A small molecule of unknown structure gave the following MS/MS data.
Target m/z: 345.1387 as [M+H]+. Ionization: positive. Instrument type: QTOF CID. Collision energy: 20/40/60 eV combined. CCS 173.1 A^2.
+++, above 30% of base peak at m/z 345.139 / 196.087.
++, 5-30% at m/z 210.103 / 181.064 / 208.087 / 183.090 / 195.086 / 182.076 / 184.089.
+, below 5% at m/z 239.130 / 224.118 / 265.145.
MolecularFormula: C17H20N4O2S. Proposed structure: Cc1cccc2c(N3CCCN(S(C)(=O)=O)CC3)c(C#N)cnc12.
